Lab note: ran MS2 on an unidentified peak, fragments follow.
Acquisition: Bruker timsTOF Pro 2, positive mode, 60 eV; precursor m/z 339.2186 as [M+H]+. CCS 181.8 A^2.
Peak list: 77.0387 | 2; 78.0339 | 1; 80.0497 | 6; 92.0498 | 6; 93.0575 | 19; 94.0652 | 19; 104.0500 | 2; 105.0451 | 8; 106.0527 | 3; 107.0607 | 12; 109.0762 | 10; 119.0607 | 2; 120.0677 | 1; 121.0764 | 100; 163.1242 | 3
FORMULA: C20H26N4O
SMILES: CC(C)N(C)c1ccc(CNc2cccc(NC(=O)C3CC3)c2)cn1
